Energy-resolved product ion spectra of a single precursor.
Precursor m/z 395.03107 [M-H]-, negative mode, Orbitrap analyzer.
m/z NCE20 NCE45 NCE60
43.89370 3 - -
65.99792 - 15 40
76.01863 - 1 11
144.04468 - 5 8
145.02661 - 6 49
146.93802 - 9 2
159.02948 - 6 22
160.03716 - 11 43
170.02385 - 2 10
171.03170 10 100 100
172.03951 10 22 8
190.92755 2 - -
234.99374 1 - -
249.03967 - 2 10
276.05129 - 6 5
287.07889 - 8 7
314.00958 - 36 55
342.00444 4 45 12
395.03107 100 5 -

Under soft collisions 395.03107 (C17H10F3N2O4S-) leads; under hard collisions 171.03170 (C10H5NO2-) leads.
FORMULA	C17H11F3N2O4S
SMILES	O=S(=O)(Nc1cccc(C(F)(F)F)c1)c1ccc2c(c1)-c1oncc1CO2
